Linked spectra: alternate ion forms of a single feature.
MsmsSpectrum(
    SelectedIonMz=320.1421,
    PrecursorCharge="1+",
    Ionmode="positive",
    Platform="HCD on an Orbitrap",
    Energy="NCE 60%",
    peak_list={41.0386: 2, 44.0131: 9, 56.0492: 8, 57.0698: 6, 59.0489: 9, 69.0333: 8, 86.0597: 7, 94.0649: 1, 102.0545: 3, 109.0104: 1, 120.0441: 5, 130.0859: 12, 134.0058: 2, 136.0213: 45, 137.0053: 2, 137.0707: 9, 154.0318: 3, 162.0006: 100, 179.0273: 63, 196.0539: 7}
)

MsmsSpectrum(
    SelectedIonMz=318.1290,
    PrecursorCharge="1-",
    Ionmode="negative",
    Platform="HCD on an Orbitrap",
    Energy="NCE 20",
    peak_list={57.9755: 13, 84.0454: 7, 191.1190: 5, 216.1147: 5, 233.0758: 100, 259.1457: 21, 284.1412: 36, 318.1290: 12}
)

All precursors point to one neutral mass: 319.1348 from 320.1421 as [M+H]+; 319.1363 from 318.1290 as [M-H]-.
Formula: C16H21N3O2S
Fragments: from the [M-H]- precursor, 233.0758 C12H13N2OS-; 191.1190 C11H15N2O-; 84.0454 C4H6NO-; 57.9755 CNS-
Smiles: CC(C)(C)NC(=O)c1ccc(NC(=S)NC(=O)C2CC2)cc1
